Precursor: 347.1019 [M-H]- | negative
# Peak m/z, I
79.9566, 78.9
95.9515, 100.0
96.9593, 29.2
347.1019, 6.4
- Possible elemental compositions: C13H18F6N2S (-0.9 ppm), C12H20N4O6S (-3.4 ppm), C18H18F2N2OS (-4.6 ppm), C12H26ClFN2O2S2 (-4.7 ppm); 53 CHNOPSFCl formulas within 5 ppm
- Formula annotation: C12H20N4O6S
- What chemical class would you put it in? Carboxylic acids and derivatives
- Annotated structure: O=C(NC1CCNCC1)C1CCC2CN1C(=O)N2OS(=O)(=O)O
- What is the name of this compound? Relebactam
- Instrument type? Orbitrap ID-X
- CE: NCE 45%
